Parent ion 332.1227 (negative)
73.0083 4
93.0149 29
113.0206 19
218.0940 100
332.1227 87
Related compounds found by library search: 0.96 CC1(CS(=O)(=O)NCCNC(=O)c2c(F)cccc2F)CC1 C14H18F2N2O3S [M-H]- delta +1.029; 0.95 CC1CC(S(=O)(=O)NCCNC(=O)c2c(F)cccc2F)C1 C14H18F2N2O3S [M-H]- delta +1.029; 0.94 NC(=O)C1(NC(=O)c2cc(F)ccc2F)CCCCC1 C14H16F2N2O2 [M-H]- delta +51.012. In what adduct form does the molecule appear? [M-H]-. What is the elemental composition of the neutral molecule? C17H17F2N3O2. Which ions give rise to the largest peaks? 218.0940 C11H12N3O2-, 113.0206 C6H3F2-, 93.0149 C6H2F-, 73.0083 C6H-. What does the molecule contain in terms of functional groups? amide, tertiary amine, benzene ring, aryl fluoride. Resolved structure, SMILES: C(c1ccc(C(N)=O)cc1NC(=O)c1cc(F)ccc1F)N(C)C. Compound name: 3-(2,5-difluorobenzamido)-4-[(dimethylamino)methyl]benzamide. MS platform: Bruker timsTOF Pro 2. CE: stepped 20/40/60 eV. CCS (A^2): 178.8.
